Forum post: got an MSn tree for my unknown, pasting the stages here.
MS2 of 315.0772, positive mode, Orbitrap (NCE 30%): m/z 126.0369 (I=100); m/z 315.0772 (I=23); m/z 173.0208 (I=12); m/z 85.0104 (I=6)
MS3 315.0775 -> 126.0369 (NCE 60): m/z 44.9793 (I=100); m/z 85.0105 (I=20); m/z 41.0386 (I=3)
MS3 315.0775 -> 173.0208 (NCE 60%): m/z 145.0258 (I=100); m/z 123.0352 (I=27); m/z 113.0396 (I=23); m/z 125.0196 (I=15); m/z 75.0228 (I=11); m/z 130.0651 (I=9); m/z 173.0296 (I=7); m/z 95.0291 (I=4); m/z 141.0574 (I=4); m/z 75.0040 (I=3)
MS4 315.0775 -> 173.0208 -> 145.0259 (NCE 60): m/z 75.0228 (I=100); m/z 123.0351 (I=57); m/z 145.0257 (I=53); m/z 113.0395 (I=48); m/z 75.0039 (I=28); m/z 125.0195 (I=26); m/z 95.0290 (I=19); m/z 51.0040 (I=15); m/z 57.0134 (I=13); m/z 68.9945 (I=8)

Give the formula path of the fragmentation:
C14H14F3N2OS+ -(C8H6F3NO)-> C6H8NS+
C14H14F3N2OS+ -(C6H10N2S)-> C8H4F3O+ -(CO)-> C7H4F3+
Q: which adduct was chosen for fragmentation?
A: [M+H]+
Q: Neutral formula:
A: C14H13F3N2OS
Q: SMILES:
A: Cc1nc(CCNC(=O)c2ccc(C(F)(F)F)cc2)cs1
